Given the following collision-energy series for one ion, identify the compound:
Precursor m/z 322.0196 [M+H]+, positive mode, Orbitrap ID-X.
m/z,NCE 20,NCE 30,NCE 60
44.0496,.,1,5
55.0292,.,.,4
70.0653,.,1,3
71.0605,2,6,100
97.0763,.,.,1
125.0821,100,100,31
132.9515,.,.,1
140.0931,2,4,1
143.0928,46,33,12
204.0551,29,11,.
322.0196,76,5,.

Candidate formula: C9H12ClN5O2S2. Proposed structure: CN(C)c1n[nH]c(CNS(=O)(=O)c2sccc2Cl)n1.
